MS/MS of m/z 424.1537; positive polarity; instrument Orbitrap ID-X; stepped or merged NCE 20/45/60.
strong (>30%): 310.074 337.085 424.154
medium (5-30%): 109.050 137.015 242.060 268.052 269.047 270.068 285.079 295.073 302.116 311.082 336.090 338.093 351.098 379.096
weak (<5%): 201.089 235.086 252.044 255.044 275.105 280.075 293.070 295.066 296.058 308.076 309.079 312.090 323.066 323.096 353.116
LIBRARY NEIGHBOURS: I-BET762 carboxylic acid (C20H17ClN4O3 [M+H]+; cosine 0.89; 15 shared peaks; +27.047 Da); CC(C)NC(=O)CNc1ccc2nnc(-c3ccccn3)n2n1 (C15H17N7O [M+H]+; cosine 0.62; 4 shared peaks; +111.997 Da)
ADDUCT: [M+H]+
NEUTRAL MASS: 423.1462
FORMULA: C22H22ClN5O2
NEUTRAL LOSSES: C2H7N (dimethylamine or ethylamine) to 379.096
CLASS: Organoheterocyclic compounds > Benzodiazepines > 1,4-benzodiazepines
SMILES: CCNC(=O)CC1N=C(c2ccc(Cl)cc2)c2cc(OC)ccc2-n2c(C)nnc21
